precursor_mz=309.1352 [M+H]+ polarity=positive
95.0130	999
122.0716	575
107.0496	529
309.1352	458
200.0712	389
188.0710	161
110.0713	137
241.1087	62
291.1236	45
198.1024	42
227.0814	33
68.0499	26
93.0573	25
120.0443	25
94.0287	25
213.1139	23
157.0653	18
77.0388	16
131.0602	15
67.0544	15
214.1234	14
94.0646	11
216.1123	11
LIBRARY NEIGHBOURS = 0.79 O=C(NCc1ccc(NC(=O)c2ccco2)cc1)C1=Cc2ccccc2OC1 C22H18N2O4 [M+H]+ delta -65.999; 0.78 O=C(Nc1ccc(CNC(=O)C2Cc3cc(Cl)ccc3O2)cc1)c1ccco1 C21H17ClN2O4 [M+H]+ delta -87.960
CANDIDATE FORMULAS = C14H25FO2S2 (-0.2 ppm), C17H16N4O2 (+1.9 ppm), C9H17F5N4O2 (+2.5 ppm), C8H19F3N4O5 (-9.2 ppm); 37 CHNOPSFCl formulas within 10 ppm
FORMULA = C17H16N4O2
FRAGMENTS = 200.0712 C12H10NO2+, 122.0716 C6H8N3+, 95.0130 C5H3O2+
GROUPS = amide, benzene ring, furan
SMILES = O=C(Nc1ccc(Cc2nnc3n2CCC3)cc1)c1ccco1
NAME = N-[4-({5H,6H,7H-pyrrolo[2,1-c][1,2,4]triazol-3-yl}methyl)phenyl]furan-2-carboxamide
INSTRUMENT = Bruker timsTOF Pro 2
COLLISION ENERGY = 40 eV
CCS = 181.2
